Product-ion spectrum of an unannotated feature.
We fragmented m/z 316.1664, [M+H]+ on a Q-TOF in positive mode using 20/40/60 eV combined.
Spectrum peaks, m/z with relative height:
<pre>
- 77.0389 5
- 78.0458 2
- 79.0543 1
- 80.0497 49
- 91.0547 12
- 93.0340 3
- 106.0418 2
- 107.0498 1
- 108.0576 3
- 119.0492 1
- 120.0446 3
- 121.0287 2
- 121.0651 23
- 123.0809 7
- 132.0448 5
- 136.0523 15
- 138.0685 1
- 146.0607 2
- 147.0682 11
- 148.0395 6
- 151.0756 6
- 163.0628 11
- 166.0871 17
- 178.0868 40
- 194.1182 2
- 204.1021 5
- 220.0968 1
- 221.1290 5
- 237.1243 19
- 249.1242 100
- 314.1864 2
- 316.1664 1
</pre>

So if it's [M+H]+, the molecule itself is 316.1664 - 1.0073 = 315.1591 Da.
Formula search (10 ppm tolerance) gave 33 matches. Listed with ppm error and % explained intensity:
C10H21N9OS +0.5 ppm, 92%
C14H22FN3O4 -1.0 ppm, 67%
C8H23FN7O3P +2.3 ppm, 67%
C17H21N3O3 +2.6 ppm, 99%
Chosen: C17H21N3O3. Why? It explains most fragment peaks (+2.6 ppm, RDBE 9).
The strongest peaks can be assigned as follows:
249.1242 C13H17N2O3+, loss of C4H5N
237.1243 C12H17N2O3+, loss of C5H5N
178.0868 C10H12NO2+, loss of C7H10N2O
166.0871 C9H12NO2+, loss of C8H10N2O
163.0628 C9H9NO2+, loss of C8H13N2O
147.0682 C9H9NO+, loss of C8H13N2O2
121.0651 C8H9O+, loss of C9H13N3O2
91.0547 C7H7+, loss of C10H15N3O3
80.0497 C5H6N+, loss of C12H16N2O3
Fragments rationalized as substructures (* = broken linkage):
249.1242 *CNC1CCN(c2cc(OC)cc(OC)c2)C1=O
237.1243 *NC1CCN(c2cc(OC)cc(OC)c2)C1=O
178.0868 *CCN(*)c1cc(OC)cc(OC)c1
166.0871 *CN(*)c1cc(OC)cc(OC)c1
What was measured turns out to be c1(N2CCC(NCc3ccc[nH]3)C2=O)cc(OC)cc(OC)c1, i.e. C17H21N3O3.
